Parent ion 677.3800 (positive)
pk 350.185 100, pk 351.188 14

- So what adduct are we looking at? [2M+Na]+
- Best-fit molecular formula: C19H25N3O2
- Label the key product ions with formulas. 350.185 C19H25N3NaO2+
- Which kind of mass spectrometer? Bruker timsTOF Pro 2
- CE: stepped 20/40/60 eV
- Collision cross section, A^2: 273.2
